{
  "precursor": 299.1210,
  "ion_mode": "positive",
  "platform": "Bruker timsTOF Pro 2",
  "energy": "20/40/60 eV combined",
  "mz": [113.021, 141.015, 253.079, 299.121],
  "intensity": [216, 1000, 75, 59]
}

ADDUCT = [M+H]+
NEUTRAL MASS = 298.1129
CANDIDATE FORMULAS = C14H16F2N2O3 (+2.8 ppm), C12H18F4N2S (+3.5 ppm), C18H19O2P (+4.9 ppm), C7H19FN8S2 (-7.0 ppm); 37 CHNOPSFCl formulas within 10 ppm
FORMULA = C14H16F2N2O3
RDBE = 7
SMILES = O=C(c1ccc(F)cc1F)N1CCN(C(=O)OCC)CC1
